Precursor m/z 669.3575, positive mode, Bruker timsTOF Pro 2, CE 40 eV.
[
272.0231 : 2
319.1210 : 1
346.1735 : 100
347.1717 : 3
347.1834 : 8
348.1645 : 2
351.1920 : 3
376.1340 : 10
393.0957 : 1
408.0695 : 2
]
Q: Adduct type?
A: [2M+Na]+
Q: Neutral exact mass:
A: 323.1845
Q: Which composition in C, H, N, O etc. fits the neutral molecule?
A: C16H25N3O4
